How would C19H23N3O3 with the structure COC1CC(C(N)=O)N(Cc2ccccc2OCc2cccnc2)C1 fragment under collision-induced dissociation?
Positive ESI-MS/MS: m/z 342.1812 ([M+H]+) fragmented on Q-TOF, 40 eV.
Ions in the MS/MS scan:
peaks = [(91.0543, 3, "C7H7+"), (92.0498, 100, "C6H6N+"), (130.0661, 2, "C9H8N+"), (154.0650, 3, "C11H8N+"), (155.0734, 3, "C11H9N+"), (156.0809, 3, "C11H10N+"), (159.0922, 5, "C10H11N2+"), (167.0731, 9, "C12H9N+"), (168.0809, 7, "C12H10N+"), (170.0967, 21, "C12H12N+"), (180.0810, 3, "C13H10N+"), (181.0884, 3, "C13H11N+"), (183.0681, 15, "C12H9NO+"), (196.0760, 8, "C13H10NO+"), (198.0916, 70, "C13H12NO+")]
